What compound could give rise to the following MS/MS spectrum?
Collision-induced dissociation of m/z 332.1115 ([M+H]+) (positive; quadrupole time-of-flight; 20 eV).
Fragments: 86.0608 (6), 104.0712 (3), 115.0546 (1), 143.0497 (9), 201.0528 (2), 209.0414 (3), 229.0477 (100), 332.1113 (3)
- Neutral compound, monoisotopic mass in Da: 331.1031
- Identify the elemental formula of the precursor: C15H17F3NO4+
- Which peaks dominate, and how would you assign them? 229.0477 C11H8F3O2+; 143.0497 C10H7O+; 86.0608 C4H8NO+
- formula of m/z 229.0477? C11H8F3O2+
- Product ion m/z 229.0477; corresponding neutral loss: C4H9NO2
- Elemental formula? C15H16F3NO4
- Compute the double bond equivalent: 7
- Substructure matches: carboxylic acid, amide, benzene ring, trifluoromethyl
- Connectivity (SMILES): O=C(O)CCCNC(=O)C1CC1c1ccccc1OC(F)(F)F
